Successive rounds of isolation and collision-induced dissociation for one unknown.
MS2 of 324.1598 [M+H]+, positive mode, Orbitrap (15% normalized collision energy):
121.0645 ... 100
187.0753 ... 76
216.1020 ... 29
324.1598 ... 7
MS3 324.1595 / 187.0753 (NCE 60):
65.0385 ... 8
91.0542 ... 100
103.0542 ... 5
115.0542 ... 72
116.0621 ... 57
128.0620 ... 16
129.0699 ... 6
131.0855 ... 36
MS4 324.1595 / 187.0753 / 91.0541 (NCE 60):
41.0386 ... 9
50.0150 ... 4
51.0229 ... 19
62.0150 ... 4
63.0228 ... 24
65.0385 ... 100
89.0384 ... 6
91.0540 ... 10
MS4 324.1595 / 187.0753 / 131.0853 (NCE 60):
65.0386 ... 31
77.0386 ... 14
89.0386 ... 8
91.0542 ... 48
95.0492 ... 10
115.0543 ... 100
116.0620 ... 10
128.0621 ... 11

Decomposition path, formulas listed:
C20H22NO3+, minus C8H11NO gives C12H11O2+, minus C5H4O2 gives C7H7+
C20H22NO3+, minus C8H11NO gives C12H11O2+, minus C2O2 gives C10H11+
Elemental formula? C20H21NO3
Identify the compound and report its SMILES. COc1ccc(CNC(=O)c2oc3c(C)c(C)ccc3c2C)cc1
